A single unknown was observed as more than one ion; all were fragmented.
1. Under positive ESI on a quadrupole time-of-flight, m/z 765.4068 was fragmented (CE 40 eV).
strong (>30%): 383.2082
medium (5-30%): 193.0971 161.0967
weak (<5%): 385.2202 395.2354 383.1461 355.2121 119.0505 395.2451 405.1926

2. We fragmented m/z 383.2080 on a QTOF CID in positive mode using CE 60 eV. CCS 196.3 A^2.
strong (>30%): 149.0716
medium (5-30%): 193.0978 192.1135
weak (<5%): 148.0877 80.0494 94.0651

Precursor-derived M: 382.1998 from 765.4068 as [2M+H]+; 382.2007 from 383.2080 as [M+H]+.
Formula: C21H26N4O3
Fragments: from the [M+H]+ precursor, 193.0978 C10H13N2O2+, 192.1135 C10H14N3O+, 149.0716 C8H9N2O+, 148.0877 C8H10N3+
Smiles: c1(C)ccc(N2CCN(C(=O)c3nn(C)c4c3CC(C)OC4C)CC2=O)cc1
